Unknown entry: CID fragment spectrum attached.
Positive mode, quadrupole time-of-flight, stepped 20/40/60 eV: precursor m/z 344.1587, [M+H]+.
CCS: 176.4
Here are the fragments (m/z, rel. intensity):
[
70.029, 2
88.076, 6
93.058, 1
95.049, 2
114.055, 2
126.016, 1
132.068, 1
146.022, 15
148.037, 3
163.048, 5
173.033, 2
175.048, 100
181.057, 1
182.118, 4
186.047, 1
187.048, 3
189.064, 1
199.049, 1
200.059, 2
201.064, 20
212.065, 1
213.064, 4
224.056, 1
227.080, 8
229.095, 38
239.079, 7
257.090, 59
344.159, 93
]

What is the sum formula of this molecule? C16H20F3N3O2
Can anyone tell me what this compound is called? 4-{1-[4-(trifluoromethyl)pyridin-2-yl]piperidine-4-carbonyl}morpholine
Structure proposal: O=C(C1CCN(c2cc(C(F)(F)F)ccn2)CC1)N1CCOCC1
